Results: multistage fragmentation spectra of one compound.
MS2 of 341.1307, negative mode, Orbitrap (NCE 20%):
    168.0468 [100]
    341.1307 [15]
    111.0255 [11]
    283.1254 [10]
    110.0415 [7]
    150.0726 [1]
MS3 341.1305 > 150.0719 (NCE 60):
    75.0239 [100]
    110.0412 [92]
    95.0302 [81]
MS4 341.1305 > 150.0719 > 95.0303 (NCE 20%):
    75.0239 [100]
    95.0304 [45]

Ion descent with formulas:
C19H18FN2O3- -(C10H9NO3)-> C9H9FN- -(C3H5N)-> C6H4F-
Adduct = [M-H]-
Formula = C19H19FN2O3
Smiles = O=C(COc1ccc(F)cc1)NC1CCC(=O)NC1c1ccccc1
Name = rac-2-(4-fluorophenoxy)-N-[(2R,3S)-6-oxo-2-phenylpiperidin-3-yl]acetamide
